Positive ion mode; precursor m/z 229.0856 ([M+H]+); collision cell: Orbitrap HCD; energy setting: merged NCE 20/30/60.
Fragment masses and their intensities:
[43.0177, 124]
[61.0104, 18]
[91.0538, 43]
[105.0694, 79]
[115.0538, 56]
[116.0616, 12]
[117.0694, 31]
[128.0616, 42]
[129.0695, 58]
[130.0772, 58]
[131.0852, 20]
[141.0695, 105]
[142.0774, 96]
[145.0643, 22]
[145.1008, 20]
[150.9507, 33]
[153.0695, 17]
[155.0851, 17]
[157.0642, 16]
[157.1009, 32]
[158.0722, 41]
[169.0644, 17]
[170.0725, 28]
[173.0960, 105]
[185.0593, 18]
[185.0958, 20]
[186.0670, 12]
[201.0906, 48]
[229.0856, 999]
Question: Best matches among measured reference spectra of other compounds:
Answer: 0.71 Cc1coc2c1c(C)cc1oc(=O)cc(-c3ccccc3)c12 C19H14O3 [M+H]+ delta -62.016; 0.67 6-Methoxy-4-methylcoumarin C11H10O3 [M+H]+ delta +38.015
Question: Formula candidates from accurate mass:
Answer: C14H12O3 (-1.4 ppm), C5H14FN4O3P (-1.9 ppm), C9H12F4O2 (+4.3 ppm); 10 CHNOPSFCl formulas within 5 ppm
Question: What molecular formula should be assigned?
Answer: C14H12O3
Question: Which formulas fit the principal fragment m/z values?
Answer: 201.0906 C13H13O2+
Question: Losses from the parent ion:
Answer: CO (carbon monoxide) to 201.0906
Question: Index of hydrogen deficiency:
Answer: 9
Question: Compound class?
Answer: Furanocoumarins
Question: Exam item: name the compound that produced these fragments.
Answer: trioxsalen
Question: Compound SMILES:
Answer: Cc1cc2cc3c(C)cc(=O)oc3c(C)c2o1
Question: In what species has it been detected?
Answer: Apium graveolens
